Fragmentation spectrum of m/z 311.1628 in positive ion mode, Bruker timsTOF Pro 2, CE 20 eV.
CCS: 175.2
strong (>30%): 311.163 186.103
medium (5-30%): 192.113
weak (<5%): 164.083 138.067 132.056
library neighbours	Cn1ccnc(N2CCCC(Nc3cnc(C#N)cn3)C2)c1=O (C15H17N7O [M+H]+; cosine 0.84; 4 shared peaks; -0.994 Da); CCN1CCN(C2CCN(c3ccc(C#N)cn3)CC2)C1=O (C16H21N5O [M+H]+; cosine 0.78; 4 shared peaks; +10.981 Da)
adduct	[M+H]+
formula	C16H18N6O
fragments	192.113 C10H14N3O+, 186.103 C11H12N3+, 132.056 C7H6N3+
smiles	Cn1ccnc(N2CCCC(Nc3ccc(C#N)cn3)C2)c1=O
